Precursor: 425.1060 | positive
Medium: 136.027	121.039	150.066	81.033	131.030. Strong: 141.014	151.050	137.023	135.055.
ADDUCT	[M+H]+
FORMULA	C21H14F2N4O4
PRECURSOR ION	C21H15F2N4O4+
FRAGMENTS	150.066 C7H8N3O+; 141.014 C7H3F2O+; 135.055 C7H7N2O+
SMILES	COc1ccc(-c2noc(-c3ccc(NC(=O)c4cc(F)cc(F)c4)cc3O)n2)cn1
INSTRUMENT	Orbitrap ID-X
COLLISION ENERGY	60% (normalized)
